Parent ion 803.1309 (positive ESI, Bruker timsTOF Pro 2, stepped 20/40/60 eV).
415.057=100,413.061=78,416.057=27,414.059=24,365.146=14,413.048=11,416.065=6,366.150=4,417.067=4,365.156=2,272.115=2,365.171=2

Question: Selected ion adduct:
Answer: [2M+Na]+
Question: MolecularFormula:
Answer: C17H19BrN4O2
Question: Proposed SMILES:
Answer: n1cn(-c2ccc(Br)cc2)cc1C(=O)N1CCNC(=O)C1C(C)C
